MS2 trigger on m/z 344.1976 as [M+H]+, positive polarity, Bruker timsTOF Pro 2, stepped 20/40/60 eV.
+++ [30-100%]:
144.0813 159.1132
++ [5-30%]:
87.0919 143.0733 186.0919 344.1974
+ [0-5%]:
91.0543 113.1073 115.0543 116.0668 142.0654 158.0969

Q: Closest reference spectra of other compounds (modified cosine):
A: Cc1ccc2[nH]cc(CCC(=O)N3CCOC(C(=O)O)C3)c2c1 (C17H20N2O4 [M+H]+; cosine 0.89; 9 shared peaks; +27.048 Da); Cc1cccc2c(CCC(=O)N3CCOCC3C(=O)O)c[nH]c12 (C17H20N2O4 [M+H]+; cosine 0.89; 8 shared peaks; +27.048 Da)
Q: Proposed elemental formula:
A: C19H25N3O3
Q: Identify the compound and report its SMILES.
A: Cc1ccc2[nH]cc(CCC(=O)N3CCN(C(=O)C(C)O)CC3)c2c1
